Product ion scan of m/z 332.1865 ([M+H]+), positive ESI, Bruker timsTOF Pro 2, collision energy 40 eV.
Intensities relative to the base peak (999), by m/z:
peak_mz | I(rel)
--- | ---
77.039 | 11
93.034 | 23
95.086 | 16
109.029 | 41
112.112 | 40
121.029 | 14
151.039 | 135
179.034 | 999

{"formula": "C19H25NO4", "smiles": "C=CCC1N(C(=O)c2cccc(OCC(=O)O)c2)CCCC1(C)C", "name": "2-{3-[3,3-dimethyl-2-(prop-2-en-1-yl)piperidine-1-carbonyl]phenoxy}acetic acid"}
